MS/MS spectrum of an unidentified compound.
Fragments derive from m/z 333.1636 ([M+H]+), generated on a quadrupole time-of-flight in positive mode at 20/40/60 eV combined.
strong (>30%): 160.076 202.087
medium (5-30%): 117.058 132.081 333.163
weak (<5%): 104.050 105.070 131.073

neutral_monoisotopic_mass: 332.1558. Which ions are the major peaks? 202.087 C12H12NO2+; 160.076 C10H10NO+; 132.081 C9H10N+; 117.058 C8H7N+; 104.050 C7H6N+. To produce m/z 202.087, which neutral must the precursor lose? C6H13NS. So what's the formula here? C18H24N2O2S. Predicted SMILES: CC(=O)N1CCCc2cc(C(=O)N3CCSC(C)C3C)ccc21.
